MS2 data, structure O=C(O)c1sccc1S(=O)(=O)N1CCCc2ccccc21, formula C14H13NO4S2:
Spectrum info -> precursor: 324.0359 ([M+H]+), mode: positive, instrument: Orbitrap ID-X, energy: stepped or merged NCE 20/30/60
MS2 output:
above 30% of base peak | 133.088 [C9H11N+] / 132.080 [C9H10N+]
5-30% | 148.075 / 118.065 [C8H8N+]
below 5% | 324.036 [C14H14NO4S2+]
